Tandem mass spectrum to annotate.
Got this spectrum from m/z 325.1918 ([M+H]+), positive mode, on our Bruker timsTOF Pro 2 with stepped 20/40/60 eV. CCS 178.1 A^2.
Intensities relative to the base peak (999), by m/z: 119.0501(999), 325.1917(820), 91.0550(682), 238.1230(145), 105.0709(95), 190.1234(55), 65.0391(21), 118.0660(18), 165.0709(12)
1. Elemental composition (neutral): C20H24N2O2
2. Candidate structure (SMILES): Cc1ccccc1C(=O)NCc1ccccc1CN1CCC(O)C1
